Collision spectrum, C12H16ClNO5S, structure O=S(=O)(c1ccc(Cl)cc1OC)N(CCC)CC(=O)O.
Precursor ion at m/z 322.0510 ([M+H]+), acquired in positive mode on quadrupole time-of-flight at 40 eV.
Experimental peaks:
[77.039 30] C6H5+, [93.034 10] C6H5O+, [111.000 100] C6H4Cl+
[113.016 24] C6H6Cl+, [125.987 25], [129.010 16] C6H6ClO+
[157.005 49], [204.973 39] C7H6ClO3S+
